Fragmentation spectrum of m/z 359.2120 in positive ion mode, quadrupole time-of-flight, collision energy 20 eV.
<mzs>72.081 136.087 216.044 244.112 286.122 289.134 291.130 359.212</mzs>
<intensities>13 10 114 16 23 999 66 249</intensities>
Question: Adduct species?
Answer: [M+H]+
Question: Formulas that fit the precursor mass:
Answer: C16H30N4O3S (+2.4 ppm), C12H29F2N6O2P (-2.9 ppm), C19H26F4N2 (+4.2 ppm), C12H32ClN6O2P (+9.6 ppm); 41 CHNOPSFCl formulas within 10 ppm
Question: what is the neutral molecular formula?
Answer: C16H30N4O3S
Question: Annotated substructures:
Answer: amide; sulfonamide; pyrazole
Question: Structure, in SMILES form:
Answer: Cc1nn(CC(=O)NC(C)(C)CC)c(C)c1S(=O)(=O)N(CC)CC
